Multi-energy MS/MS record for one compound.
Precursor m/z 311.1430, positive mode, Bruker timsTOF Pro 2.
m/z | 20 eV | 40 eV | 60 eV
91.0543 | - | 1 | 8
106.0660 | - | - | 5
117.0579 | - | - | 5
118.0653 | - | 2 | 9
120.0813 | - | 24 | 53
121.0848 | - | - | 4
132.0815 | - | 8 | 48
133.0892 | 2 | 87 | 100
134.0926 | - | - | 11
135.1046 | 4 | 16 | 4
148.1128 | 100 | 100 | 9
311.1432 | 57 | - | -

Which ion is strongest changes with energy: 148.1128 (C10H14N+) at the low end, 133.0892 (C9H11N+) at the high end.
{"adduct": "[M+H]+", "fragments": "148.1128 C10H14N+; 135.1046 C9H13N+; 133.0892 C9H11N+; 132.0815 C9H10N+; 120.0813 C8H10N+", "formula": "C15H22N2O3S", "smiles": "CCc1cccc(C)c1NCC(=O)NC1CCS(=O)(=O)C1"}
